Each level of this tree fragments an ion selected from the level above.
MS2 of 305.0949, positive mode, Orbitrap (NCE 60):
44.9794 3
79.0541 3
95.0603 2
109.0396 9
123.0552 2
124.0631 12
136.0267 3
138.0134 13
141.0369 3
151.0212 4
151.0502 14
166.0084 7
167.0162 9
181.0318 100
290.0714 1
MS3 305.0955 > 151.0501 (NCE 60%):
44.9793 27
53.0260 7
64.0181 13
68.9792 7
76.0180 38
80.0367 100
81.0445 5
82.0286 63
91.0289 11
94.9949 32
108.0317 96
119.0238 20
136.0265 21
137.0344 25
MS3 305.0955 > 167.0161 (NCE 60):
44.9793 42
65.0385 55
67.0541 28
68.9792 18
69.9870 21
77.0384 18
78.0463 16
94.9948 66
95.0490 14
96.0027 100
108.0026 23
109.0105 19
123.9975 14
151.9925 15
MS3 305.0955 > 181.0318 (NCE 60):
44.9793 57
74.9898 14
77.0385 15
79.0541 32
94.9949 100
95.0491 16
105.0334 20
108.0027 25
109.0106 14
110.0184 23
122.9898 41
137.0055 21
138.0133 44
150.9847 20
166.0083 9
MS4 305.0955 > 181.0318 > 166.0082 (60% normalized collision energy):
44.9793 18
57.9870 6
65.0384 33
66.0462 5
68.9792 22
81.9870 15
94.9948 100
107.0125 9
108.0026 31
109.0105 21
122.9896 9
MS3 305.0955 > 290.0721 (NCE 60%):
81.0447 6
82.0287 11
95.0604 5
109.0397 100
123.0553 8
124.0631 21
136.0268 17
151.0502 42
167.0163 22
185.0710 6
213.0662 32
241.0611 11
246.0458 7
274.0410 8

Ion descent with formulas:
C15H17N2O3S+ -(C8H10OS)-> C7H7N2O2+
C15H17N2O3S+ -(C7H10N2O)-> C8H7O2S+
C15H17N2O3S+ -(C6H8N2O)-> C9H9O2S+ -(CH3)-> C8H6O2S+
C15H17N2O3S+ -(CH3)-> C14H14N2O3S+
Question: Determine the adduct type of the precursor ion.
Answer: [M+H]+
Question: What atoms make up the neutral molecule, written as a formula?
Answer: C15H16N2O3S
Question: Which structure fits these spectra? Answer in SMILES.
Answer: COc1ccc(NC(=O)c2ccc(SC)cc2OC)cn1
